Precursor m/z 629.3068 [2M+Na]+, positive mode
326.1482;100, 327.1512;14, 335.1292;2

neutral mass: 303.1583
formula: C16H21N3O3
precursor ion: C32H42N6NaO6+
fragments: 326.1482 C16H21N3NaO3+
instrument: Bruker timsTOF Pro 2
collision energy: 40 eV
ccs: 251.2
